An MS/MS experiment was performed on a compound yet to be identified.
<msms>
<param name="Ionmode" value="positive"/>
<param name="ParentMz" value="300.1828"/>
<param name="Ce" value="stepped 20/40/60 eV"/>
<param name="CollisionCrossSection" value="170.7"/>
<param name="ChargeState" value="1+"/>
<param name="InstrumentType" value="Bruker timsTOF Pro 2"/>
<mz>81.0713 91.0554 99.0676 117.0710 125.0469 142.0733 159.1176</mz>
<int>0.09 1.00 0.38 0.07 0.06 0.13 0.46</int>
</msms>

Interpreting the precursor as [M+H]+ gives M = 300.1828 - 1.0073, i.e. 299.1755 Da.
Q: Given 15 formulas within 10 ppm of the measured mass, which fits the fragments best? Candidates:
C13H22FN5O2 -0.8 ppm, 100%
C14H26N3O2P -2.5 ppm, 91%
C16H21N5O +3.1 ppm, 100%
C13H25N5OS -8.2 ppm, 100%
Parsimony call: C16H21N5O (+3.1 ppm, RDBE 9) beats C13H22FN5O2, which covers the fragments equally but needs more heteroatom kinds.
MS2 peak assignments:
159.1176 C12H15+, loss of C4H7N5O
142.0733 C4H8N5O+, loss of C12H14
99.0676 C3H7N4+, loss of C13H15NO
91.0554 C7H7+, loss of C9H15N5O; benzyl/tropylium
81.0713 C6H9+, loss of C10H13N5O
Pretty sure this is Cn1ncnc1NC(=O)NC(c1ccccc1)C1CCCC1 - formula checks out as C16H21N5O.
